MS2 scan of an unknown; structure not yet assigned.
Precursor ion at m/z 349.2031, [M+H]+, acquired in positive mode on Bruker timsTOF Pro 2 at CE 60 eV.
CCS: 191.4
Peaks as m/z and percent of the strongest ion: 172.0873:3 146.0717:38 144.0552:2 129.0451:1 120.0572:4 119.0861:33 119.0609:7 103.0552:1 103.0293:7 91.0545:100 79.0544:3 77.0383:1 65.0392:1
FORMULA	C21H24N4O
SMILES	CC(C)(CC(=O)N1CCN(c2cc(C#N)ccn2)CC1)c1ccccc1
